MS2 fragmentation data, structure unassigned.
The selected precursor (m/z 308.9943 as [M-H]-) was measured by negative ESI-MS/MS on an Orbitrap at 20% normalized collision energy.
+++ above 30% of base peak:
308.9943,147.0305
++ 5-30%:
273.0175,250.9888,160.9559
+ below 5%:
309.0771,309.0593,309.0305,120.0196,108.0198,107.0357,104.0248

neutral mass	310.0024
precursor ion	C12H7Cl2N4O2-
neutral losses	ClH (hydrogen chloride) to 273.0175
formula	C12H8Cl2N4O2
smiles	N#Cc1cn[nH]c1NC(=O)COc1ccc(Cl)cc1Cl
